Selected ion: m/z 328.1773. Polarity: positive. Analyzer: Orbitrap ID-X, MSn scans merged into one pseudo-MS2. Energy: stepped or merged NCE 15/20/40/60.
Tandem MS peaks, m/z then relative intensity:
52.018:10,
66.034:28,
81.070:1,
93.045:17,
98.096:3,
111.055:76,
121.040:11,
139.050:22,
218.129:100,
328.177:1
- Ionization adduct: [M+H]+
- Anyone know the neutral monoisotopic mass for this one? 327.1695
- Formulas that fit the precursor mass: C17H21N5O2 (+1.5 ppm), C9H25N7O4S (+3.5 ppm), C13H29NO6S (-4.7 ppm); 14 CHNOPSFCl formulas within 5 ppm
- Formula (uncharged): C17H21N5O2
- Unsaturation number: 10
- Identify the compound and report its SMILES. Cc1cnc(C(=O)N2CCC(COc3ccc(C)nn3)CC2)cn1
